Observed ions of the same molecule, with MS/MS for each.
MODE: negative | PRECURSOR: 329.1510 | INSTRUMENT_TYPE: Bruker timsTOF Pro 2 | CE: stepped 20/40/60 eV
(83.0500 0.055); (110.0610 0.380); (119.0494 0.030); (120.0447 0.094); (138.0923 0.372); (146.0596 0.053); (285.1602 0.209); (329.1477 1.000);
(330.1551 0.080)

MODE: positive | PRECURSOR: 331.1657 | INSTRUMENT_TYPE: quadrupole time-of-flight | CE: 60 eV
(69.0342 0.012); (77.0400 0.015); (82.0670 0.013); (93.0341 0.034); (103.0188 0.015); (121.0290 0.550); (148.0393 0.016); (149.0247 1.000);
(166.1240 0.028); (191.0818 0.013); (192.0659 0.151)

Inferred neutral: 330.1583 from 329.1510 as [M-H]-, 330.1584 from 331.1657 as [M+H]+
FORMULA: C18H22N2O4
FRAGMENTS: from the [M+H]+ precursor, 192.0659 C10H10NO3+, 149.0247 C8H5O3+, 121.0290 C7H5O2+, 93.0341 C6H5O+
SMILES: c1(C(=O)O)cccc(C(=O)N2CCN(C(=O)C3CC3)CC2(C)C)c1
